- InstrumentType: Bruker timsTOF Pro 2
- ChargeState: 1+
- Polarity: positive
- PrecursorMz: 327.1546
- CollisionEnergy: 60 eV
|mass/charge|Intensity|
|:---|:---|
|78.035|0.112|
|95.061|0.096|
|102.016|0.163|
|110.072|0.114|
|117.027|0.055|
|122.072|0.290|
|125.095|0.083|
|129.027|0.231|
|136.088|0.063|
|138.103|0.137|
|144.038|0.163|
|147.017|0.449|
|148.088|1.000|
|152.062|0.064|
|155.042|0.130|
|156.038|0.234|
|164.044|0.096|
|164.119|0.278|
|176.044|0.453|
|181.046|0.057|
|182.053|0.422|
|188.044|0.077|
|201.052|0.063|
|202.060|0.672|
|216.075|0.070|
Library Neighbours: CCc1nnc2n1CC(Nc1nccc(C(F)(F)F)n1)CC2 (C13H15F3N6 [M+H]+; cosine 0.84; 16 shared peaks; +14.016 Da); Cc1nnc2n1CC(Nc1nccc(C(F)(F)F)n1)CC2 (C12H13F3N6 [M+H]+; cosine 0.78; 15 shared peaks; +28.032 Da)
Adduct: [M+H]+
Formula: C14H17F3N6
Fragments: 202.060 C8H7F3N3+; 182.053 C8H6F2N3+; 176.044 C6H5F3N3+; 148.088 C8H10N3+; 147.017 C5H2F3N2+
Name: N-[3-(propan-2-yl)-5H,6H,7H,8H-[1,2,4]triazolo[4,3-a]pyridin-6-yl]-4-(trifluoromethyl)pyrimidin-2-amine
Smiles: CC(C)c1nnc2n1CC(Nc1nccc(C(F)(F)F)n1)CC2
